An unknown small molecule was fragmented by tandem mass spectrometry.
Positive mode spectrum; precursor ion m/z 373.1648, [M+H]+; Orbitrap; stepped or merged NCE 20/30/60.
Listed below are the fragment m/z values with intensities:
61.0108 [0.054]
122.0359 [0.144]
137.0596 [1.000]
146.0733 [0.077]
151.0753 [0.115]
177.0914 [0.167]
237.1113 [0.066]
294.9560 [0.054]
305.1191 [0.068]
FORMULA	C21H24O6
SMILES	COc1cc(CC2C(=O)OCC2Cc2ccc(OC)c(OC)c2)ccc1O
NAME	Arctigenin
MAIN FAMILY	Asteraceae
